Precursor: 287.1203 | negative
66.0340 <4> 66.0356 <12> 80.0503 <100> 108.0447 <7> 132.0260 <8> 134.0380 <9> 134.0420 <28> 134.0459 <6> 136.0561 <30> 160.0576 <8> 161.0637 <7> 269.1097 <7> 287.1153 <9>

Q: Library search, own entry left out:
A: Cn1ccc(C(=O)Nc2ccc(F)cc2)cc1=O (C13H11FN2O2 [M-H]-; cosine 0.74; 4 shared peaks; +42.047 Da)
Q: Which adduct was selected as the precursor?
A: [M-H]-
Q: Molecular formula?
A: C16H17FN2O2
Q: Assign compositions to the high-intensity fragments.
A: 136.0561 C8H7FN-, 134.0420 C8H5FN-, 80.0503 C5H6N-
Q: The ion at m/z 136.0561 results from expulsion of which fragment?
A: C8H9NO2
Q: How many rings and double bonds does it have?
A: 9
Q: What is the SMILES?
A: c1(F)ccc(C2CC(O)CN2C(=O)c2cc[nH]c2C)cc1
Q: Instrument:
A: Bruker timsTOF Pro 2
Q: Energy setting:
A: 40 eV
Q: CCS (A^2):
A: 170.0
